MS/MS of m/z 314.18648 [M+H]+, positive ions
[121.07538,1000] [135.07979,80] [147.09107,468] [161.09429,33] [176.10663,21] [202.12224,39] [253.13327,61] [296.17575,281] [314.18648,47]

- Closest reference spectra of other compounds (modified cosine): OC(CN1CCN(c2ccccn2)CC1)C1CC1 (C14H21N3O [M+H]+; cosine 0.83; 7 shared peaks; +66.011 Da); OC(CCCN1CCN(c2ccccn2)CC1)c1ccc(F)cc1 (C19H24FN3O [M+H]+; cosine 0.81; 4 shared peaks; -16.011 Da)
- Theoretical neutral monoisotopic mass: 313.1790
- Which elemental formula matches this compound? C18H23N3O2
- Parent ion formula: C18H24N3O2+
- In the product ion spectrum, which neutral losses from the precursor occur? H2O (water) to 296.17575
- Report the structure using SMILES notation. COc1ccc(C(O)CN2CCN(c3ccccn3)CC2)cc1
- Proper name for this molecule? 1-(4-METHOXYPHENYL)-2-[4-(PYRIDIN-2-YL)PIPERAZIN-1-YL]ETHAN-1-OL
- MS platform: Orbitrap ID-X
- Which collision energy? 30% (normalized)
